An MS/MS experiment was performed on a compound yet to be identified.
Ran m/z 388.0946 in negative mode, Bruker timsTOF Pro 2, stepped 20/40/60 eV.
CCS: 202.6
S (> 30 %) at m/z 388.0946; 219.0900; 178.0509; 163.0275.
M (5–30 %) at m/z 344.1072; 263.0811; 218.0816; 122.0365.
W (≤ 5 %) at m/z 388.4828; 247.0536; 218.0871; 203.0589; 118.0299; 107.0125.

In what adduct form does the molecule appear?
[M-H]-
Identify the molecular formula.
C20H20ClNO5
Predicted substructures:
carboxylic acid; amide; methoxy; benzene ring; pyrrolidine; aryl chloride
Predicted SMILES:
C(=O)(c1ccc(OCc2ccc(Cl)cc2)c(OC)c1)N1CCC(C(=O)O)C1
